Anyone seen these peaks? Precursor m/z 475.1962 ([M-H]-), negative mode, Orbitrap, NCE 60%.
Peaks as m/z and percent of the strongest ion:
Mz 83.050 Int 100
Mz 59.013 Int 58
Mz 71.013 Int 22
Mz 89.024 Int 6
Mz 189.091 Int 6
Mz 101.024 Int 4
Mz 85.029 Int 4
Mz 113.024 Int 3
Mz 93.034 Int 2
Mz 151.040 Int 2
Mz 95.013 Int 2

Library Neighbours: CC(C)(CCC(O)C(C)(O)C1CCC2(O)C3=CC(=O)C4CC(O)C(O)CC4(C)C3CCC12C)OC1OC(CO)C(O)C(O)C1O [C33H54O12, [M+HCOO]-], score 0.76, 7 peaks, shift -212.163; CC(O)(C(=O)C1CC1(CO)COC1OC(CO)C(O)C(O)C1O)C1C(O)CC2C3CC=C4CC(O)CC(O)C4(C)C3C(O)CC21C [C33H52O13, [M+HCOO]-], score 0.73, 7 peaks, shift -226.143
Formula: C25H32O9
Class: Diarylheptanoids / Linear diarylheptanoids
Np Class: Shikimates and Phenylpropanoids / Diarylheptanoids / Linear diarylheptanoids
Groups: ketone, phenol, alcohol, glycoside, benzene ring
Smiles: O=C(CCc1ccc(O)cc1)CC(CCc1ccc(O)cc1)OC1OC(CO)C(O)C(O)C1O
Name: 1,7-bis(4-hydroxyphenyl)-5-[(2R,3R,4S,5S,6R)-3,4,5-trihydroxy-6-(hydroxymethyl)oxan-2-yl]oxyheptan-3-one
